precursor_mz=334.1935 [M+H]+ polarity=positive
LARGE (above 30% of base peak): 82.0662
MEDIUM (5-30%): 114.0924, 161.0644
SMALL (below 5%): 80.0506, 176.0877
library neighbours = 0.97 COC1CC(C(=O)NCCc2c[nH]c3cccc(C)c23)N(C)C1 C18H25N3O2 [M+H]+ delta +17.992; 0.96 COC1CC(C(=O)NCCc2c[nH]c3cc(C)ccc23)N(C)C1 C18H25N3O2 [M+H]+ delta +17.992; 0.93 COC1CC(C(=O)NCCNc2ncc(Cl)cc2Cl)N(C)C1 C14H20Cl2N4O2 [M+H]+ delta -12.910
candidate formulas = C18H24FN3O2 (+2.9 ppm), C15H28ClF4N (+4.8 ppm), C13H27N5O3S (+8.3 ppm), C23H24FN (-9.2 ppm); 27 CHNOPSFCl formulas within 10 ppm
formula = C18H24FN3O2
name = (2S,4S)-N-[2-(6-fluoro-1-methyl-1H-indol-3-yl)ethyl]-4-methoxy-1-methylpyrrolidine-2-carboxamide
smiles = COC1CC(C(=O)NCCc2cn(C)c3cc(F)ccc23)N(C)C1
instrument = Bruker timsTOF Pro 2
collision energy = 60 eV
ccs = 175.8
